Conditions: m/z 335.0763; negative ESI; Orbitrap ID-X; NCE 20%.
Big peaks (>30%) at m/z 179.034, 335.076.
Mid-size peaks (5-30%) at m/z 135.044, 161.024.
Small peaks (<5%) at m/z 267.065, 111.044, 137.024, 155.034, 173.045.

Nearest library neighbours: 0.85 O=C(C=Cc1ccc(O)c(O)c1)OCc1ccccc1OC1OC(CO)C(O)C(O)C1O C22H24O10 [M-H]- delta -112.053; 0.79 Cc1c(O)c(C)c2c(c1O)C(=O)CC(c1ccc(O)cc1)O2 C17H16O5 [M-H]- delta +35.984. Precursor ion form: [M-H]-. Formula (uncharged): C16H16O8. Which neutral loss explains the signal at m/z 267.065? H4O4. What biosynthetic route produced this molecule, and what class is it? Shikimates and Phenylpropanoids / Phenylpropanoids (C6-C3). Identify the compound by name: 5-O-Caffeoylshikimic acid. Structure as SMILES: O=C(C=Cc1ccc(O)c(O)c1)OC1CC(C(=O)O)=CC(O)C1O. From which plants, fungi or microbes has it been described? Sarcandra glabra, Pteridium aquilinum, Equisetum bogotense and 14 more.
